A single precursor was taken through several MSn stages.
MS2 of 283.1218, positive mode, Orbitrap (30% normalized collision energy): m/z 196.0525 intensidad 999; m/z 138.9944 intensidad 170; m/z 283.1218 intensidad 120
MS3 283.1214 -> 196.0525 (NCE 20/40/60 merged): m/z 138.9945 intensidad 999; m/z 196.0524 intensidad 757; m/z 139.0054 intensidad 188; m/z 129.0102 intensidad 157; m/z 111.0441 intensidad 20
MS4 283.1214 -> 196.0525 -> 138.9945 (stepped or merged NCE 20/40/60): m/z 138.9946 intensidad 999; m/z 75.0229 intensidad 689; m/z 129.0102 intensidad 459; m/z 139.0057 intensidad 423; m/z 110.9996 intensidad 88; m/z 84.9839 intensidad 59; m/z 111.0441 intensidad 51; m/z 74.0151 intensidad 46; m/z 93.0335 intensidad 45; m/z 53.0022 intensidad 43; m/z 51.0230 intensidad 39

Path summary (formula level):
C14H20ClN2O2+ -(C4H9NO)-> C10H11ClNO+ -(C3H7N)-> C7H4ClO+
Which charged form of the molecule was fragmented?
[M+H]+
Elemental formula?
C14H19ClN2O2
Into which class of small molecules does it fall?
Benzenoids > Benzene and substituted derivatives > Benzoic acids and derivatives
Compound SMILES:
O=C(NCCCN1CCOCC1)c1ccc(Cl)cc1
Molecule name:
Eprobemide
